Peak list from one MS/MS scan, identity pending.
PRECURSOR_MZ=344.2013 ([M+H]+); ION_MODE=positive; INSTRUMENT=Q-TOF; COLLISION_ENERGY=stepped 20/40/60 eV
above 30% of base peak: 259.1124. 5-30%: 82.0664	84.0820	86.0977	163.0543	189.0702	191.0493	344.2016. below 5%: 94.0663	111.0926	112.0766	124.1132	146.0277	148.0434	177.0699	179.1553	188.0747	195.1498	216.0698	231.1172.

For [M+H]+ the neutral molecule weighs 344.2013 - 1.0073 = 343.1940.
Of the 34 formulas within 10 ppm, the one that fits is C16H29N3O3S (+3.1 ppm, RDBE 4).
Proposed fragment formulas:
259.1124 C11H19N2O3S+, loss of piperidine (C5H11N)
216.0698 C9H14NO3S+, loss of C7H16N2
86.0977 C5H12N+, loss of C11H18N2O3S
84.0820 C5H10N+, loss of C11H20N2O3S; tetrahydropyridinium (piperidine type)
82.0664 C5H8N+, loss of C11H22N2O3S
Identified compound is N-(pent-4-en-2-yl)-1-(piperidine-1-sulfonyl)piperidine-4-carboxamide; C16H29N3O3S; C=CCC(C)NC(=O)C1CCN(S(=O)(=O)N2CCCCC2)CC1
